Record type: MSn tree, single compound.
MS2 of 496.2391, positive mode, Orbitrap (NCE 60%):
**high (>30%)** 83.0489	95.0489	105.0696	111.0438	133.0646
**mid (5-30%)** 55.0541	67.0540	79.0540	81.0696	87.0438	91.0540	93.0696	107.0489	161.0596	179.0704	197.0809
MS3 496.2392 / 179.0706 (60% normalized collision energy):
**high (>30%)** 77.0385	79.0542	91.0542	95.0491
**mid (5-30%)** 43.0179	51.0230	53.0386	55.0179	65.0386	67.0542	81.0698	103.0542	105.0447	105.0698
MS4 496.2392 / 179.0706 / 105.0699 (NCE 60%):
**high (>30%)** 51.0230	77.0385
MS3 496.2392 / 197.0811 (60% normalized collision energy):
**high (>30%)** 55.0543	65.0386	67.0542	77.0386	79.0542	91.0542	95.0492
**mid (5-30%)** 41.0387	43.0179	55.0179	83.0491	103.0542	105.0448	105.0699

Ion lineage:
C21H38NO12+, minus C11H27NO9 gives C10H11O3+, minus C2H2O3 gives C8H9+
C21H38NO12+, minus C11H25NO8 gives C10H13O4+
Q: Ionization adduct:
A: [M+NH4]+
Q: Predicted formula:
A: C21H34O12
Q: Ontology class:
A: Prenol lipids / Terpene glycosides
Q: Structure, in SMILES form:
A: C1=C(COC2OC(CO)C(O)C(O)C2O)C2CC(O)C(O)(CO)C2C(OC(=O)CC(C)C)O1
Q: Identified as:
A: Kanokoside B
